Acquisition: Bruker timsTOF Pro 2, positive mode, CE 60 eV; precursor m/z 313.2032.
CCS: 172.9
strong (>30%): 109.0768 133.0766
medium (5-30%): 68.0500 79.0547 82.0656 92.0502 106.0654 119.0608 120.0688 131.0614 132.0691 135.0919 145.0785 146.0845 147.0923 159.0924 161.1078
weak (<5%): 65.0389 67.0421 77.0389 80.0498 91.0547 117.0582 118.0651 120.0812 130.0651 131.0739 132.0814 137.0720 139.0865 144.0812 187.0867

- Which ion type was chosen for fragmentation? [M+H]+
- Which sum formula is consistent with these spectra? C18H24N4O
- Please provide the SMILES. Cc1cc(C)n(CC(=O)N2c3ccccc3N(C)CCC2C)n1
- Proposed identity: 2-(3,5-dimethyl-1H-pyrazol-1-yl)-1-(2,5-dimethyl-2,3,4,5-tetrahydro-1H-1,5-benzodiazepin-1-yl)ethan-1-one
